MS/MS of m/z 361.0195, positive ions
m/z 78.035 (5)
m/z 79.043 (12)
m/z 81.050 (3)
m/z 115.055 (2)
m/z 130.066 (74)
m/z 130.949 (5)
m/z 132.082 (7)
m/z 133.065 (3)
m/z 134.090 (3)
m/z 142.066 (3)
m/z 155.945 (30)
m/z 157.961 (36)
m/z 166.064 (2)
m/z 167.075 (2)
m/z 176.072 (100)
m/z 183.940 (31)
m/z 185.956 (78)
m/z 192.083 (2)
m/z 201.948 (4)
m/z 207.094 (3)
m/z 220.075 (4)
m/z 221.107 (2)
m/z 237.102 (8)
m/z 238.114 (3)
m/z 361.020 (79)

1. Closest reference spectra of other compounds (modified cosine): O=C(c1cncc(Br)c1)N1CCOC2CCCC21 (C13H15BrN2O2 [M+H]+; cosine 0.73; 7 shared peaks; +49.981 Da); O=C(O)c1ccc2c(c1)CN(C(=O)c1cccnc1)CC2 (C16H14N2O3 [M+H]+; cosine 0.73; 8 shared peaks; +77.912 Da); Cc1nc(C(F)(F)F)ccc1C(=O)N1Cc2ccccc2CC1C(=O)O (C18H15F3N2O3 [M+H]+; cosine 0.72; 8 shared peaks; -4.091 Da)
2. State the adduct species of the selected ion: [M+H]+
3. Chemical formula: C16H13BrN2O3
4. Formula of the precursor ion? C16H14BrN2O3+
5. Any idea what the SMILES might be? O=C(O)C1Cc2ccccc2CN1C(=O)c1cncc(Br)c1
6. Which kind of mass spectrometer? Bruker timsTOF Pro 2
7. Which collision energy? stepped 20/40/60 eV
8. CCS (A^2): 179.0
